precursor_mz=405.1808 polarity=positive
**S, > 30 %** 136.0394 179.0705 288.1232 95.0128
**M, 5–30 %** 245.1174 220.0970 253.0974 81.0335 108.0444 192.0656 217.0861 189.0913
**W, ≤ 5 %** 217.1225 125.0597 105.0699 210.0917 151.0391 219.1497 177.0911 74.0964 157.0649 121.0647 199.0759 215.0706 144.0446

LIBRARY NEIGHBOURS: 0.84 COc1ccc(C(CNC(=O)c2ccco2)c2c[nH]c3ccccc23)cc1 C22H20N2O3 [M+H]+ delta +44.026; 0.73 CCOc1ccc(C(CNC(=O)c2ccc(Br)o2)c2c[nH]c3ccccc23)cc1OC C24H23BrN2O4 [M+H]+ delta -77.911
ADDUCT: [M+H]+
NEUTRAL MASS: 404.1736
CANDIDATE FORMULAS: C24H24N2O4 (-0.2 ppm), C20H31F2O2PS (-3.8 ppm), C15H23F3N8S (+4.1 ppm); 65 CHNOPSFCl formulas within 5 ppm
FORMULA: C24H24N2O4
FRAGMENTS: 288.1232 C16H18NO4+, 136.0394 C7H6NO2+, 95.0128 C5H3O2+
GROUPS: amide; methoxy; benzene ring; indole; furan
SMILES: O(CC)c1ccc(C(CNC(=O)c2ccco2)c2c[nH]c3ccccc23)cc1OC
INSTRUMENT: Orbitrap ID-X
COLLISION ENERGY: NCE 30%
